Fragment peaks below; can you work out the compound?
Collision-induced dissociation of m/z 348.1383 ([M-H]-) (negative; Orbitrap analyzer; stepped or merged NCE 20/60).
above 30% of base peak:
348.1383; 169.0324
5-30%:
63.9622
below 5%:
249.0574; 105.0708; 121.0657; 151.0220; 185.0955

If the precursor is [M-H]-, then M = 348.1383 + 1.0073 = 349.1456 Da.
31 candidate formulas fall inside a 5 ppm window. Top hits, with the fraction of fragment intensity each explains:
C17H23N3O3S -1.2 ppm, 100%
C11H24N7O2PS +1.7 ppm, 100%
C9H25ClFN7O2S -2.1 ppm, 89%
C10H20FN9O2S +3.2 ppm, 100%
C14H24FN3O4S -4.5 ppm, 95%
Parsimony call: C17H23N3O3S (-1.2 ppm, RDBE 8) beats C11H24N7O2PS, which covers the fragments equally but needs more heteroatom kinds.
Sub-formulas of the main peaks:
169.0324 C8H9O2S-, loss of C9H13N3O
105.0708 C8H9-, loss of C9H13N3O3S
63.9622 O2S-, loss of C17H22N3O
Here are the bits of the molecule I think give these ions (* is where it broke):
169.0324 *S(=O)(=O)c1cc(C)ccc1C
105.0708 *c1cc(C)ccc1C
With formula C17H23N3O3S, the structure that explains the spectrum is Cc1ccc(C)c(S(=O)(=O)Nc2cnn(CC3CCOCC3)c2)c1.
